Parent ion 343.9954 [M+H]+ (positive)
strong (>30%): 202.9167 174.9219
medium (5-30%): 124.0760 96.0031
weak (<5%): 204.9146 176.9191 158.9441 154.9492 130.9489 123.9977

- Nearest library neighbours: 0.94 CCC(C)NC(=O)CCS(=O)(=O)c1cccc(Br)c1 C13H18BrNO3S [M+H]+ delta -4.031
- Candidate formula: C13H14BrNO3S
- Ion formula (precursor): C13H15BrNO3S+
- Sum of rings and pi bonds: 7
- SMILES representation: C#CCN(C)C(=O)CCS(=O)(=O)c1cccc(Br)c1
- Which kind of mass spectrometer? Bruker timsTOF Pro 2
- Which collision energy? 40 eV
- CCS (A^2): 169.7
